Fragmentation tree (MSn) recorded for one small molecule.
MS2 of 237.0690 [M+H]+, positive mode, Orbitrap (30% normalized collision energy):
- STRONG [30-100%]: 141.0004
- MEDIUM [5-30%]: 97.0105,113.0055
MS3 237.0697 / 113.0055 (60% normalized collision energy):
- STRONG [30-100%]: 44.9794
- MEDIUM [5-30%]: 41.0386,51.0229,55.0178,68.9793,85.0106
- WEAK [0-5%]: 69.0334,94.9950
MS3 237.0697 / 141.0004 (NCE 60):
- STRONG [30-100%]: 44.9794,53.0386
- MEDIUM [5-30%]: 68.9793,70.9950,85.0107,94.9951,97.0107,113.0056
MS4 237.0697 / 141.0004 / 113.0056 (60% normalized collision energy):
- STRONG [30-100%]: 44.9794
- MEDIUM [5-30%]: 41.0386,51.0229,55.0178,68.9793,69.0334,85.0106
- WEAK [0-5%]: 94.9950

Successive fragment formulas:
C11H13N2O2S+, minus C6H8N2O gives C5H5OS+
C11H13N2O2S+, minus C5H8N2 gives C6H5O2S+, minus CO gives C5H5OS+
FORMULA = C11H12N2O2S
SMILES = Cc1cc(C)n(Cc2ccc(C(=O)O)s2)n1
